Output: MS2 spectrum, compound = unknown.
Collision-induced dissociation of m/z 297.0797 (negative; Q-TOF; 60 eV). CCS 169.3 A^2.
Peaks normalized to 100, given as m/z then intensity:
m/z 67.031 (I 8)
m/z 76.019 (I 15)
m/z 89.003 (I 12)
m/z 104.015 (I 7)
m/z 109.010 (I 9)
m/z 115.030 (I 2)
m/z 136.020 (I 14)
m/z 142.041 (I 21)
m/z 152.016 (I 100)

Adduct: [M-H]-
Formula: C15H11FN4O2
Smiles: O=C(Nc1cc(F)ccc1O)c1cc(-n2cccn2)ccn1
